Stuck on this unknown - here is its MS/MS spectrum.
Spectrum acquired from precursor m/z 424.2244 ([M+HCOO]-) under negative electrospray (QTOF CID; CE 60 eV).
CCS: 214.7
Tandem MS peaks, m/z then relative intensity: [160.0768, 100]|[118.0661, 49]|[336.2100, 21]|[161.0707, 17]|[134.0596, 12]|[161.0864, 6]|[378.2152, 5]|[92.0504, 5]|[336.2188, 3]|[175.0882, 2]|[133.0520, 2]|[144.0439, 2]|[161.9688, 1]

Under [M+HCOO]-, neutral M equals 424.2244 - 44.9982 = 379.2262 Da.
Neutral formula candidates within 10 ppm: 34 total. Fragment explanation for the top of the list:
C23H29N3O2 +0.6 ppm, 100%
C16H29N9S -1.2 ppm, 100%
C18H30ClN7 +2.8 ppm, 100%
C21H28F3N3 +7.0 ppm, 100%
C19H25N9 +7.7 ppm, 100%
NOTE: C23H29N3O2 and C19H25N9 tie on coverage -> reporting C23H29N3O2 (+0.6 ppm, RDBE 11)
Fragment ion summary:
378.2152 C23H28N3O2-, loss of formic acid from the adduct (CH2O2)
336.2100 C21H26N3O-, loss of C3H4O3
161.0864 C10H11NO-, loss of C14H19N2O3
161.0707 C9H9N2O-, loss of C15H21NO3
160.0768 C10H10NO-, loss of C14H20N2O3
134.0596 C8H8NO-, loss of C16H22N2O3
118.0661 C8H8N-, loss of C16H22N2O4
92.0504 C6H6N-, loss of C18H24N2O4
Annotation: CC(=O)Nc1cccc(C(C)NC(=O)C2CCN(Cc3ccccc3)CC2)c1, C23H29N3O2
